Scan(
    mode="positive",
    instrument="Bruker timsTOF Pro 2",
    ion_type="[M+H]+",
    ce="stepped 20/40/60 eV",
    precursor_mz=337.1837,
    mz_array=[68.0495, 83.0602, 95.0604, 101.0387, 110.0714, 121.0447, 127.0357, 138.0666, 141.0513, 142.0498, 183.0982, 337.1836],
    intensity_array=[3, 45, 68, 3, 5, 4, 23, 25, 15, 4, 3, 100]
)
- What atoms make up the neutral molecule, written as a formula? C17H22F2N4O
- double_bond_equivalents: 8
- What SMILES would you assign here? c1(CNC(=O)NC(c2ccc(F)cc2F)C(C)(C)C)cnn(C)c1
